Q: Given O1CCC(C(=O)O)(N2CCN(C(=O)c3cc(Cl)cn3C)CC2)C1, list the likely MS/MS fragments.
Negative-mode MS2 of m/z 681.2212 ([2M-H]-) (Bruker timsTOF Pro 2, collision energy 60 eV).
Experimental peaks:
82.0667 9
94.0662 3
114.0116 31
151.0877 3
183.0332 4
197.0486 2
226.0749 4
266.1072 100
296.1174 8
